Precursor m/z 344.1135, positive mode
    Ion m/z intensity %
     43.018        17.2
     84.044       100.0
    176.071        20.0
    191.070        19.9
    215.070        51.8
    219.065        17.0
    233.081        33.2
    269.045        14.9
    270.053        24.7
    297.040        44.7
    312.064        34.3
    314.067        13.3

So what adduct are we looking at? [M+H]+
Identify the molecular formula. C18H17NO6
Write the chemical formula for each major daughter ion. 297.040 C16H9O6+; 215.070 C13H11O3+; 84.044 C4H6NO+
What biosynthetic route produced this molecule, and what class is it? Polyketides > Aromatic polyketides
Compound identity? Usenamine A
Report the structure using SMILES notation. CC(=O)c1c(O)c(C)c(O)c2c1OC1=CC(=O)C(=C(C)N)C(=O)C12C
Reported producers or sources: Dolichousnea longissima
MS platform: Orbitrap ID-X
Collision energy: NCE 60
